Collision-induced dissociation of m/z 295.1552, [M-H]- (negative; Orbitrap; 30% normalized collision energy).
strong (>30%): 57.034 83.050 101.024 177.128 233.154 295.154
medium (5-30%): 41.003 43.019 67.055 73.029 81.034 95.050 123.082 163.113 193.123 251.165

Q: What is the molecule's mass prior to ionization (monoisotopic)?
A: 296.1624
Q: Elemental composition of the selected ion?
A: C16H23O5-
Q: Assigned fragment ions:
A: 233.154 C15H21O2-; 177.128 C12H17O-; 101.024 C4H5O3-; 95.050 C6H7O-; 83.050 C5H7O-; 67.055 C5H7-; 57.034 C3H5O-; 43.019 C2H3O-
Q: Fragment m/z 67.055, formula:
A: C5H7-
Q: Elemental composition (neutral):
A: C16H24O5
Q: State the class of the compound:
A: Fatty acids and conjugates
Q: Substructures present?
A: carboxylic acid, ketone, alcohol
Q: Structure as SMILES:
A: CC(=O)CCCC=CC1CC(O)CC1C(O)C=CC(=O)O
